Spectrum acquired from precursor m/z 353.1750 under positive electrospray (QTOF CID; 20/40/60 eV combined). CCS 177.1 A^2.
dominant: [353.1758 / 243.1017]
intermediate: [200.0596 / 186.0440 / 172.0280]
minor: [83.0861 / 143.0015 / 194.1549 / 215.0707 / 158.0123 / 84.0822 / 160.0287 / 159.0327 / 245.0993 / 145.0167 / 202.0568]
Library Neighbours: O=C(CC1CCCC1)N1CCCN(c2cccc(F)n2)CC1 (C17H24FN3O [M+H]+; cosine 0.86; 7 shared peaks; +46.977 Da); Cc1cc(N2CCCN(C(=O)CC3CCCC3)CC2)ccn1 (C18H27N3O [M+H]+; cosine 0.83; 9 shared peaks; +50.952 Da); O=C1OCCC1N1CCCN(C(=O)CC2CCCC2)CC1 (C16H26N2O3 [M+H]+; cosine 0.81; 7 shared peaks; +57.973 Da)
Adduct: [M+H]+
Neutral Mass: 352.1666
Formula: C17H25ClN4O2
Precursor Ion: C17H26ClN4O2+
Fragments: 243.1017 C10H16ClN4O+, 215.0707 C8H12ClN4O+, 200.0596 C8H11ClN3O+, 194.1549 C12H20NO+, 186.0440 C7H9ClN3O+, 172.0280 C6H7ClN3O+, 143.0015 C5H4ClN2O+, 83.0861 C6H11+
Rdbe: 7
Smiles: COc1ncc(Cl)c(N2CCCN(C(=O)CC3CCCC3)CC2)n1
